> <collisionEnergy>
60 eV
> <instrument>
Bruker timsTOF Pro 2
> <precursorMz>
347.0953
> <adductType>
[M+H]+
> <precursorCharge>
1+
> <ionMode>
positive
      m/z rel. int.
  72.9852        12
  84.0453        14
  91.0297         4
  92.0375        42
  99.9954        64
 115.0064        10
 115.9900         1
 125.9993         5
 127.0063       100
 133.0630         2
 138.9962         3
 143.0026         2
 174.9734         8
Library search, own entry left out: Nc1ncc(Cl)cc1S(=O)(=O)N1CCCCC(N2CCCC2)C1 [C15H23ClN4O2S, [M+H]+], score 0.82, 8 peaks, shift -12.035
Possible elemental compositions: C13H19ClN4O3S (+4.0 ppm), C14H18O10 (-5.7 ppm), C17H19N2O2PS (-7.1 ppm), C12H23ClO7S (+7.9 ppm); 105 CHNOPSFCl formulas within 10 ppm
Suggest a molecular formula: C13H19ClN4O3S
Canonical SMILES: C(C)(C)(C)N1CC(NS(=O)(=O)c2cc(Cl)cnc2N)CC1=O
